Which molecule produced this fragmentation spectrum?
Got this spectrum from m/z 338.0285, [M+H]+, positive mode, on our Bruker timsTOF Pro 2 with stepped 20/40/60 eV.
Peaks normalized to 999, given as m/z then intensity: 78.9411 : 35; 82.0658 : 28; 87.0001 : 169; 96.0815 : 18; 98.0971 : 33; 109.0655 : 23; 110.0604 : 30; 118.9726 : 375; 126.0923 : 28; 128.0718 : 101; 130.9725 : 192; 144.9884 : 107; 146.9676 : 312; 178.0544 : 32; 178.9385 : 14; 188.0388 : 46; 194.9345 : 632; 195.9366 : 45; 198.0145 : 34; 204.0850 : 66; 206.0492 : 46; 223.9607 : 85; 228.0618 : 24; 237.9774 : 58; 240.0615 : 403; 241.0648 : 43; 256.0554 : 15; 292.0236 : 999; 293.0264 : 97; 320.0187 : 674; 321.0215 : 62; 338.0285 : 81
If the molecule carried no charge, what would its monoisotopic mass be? 337.0209
Ion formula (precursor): C12H17ClNO4S2+
Base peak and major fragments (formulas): 320.0187 C12H15ClNO3S2+, 292.0236 C11H15ClNO2S2+, 194.9345 C5H4ClO2S2+, 130.9725 C5H4ClS+, 118.9726 C4H4ClS+
Assignment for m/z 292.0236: C11H15ClNO2S2+
Parent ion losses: H2O (water) to 320.0187; CH2O2 (formic acid (or H2O + CO)) to 292.0236
State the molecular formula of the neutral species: C12H16ClNO4S2
What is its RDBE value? 5
Predicted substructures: carboxylic acid, sulfonamide, piperidine, thiophene, aryl chloride
Which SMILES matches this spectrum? Cc1cc(S(=O)(=O)N2CC(C(=O)O)CCC2C)sc1Cl
